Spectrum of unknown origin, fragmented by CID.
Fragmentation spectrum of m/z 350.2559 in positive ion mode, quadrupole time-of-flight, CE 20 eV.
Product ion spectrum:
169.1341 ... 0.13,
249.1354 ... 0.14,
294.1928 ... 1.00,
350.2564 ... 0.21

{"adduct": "[M+H]+", "neutral_mass": "349.2478", "fragments": "294.1928 C14H24N5O2+, 249.1354 C12H17N4O2+, 169.1341 C9H17N2O+", "neutral_losses": "C4H8 (butene) to 294.1928", "formula": "C18H31N5O2", "rdbe": "6", "groups": "amide; tertiary amine; piperidine; pyrazole", "smiles": "n1(C(C)(C)C)nc(C)cc1NC(=O)CN1CCC(C(=O)N(C)C)CC1"}
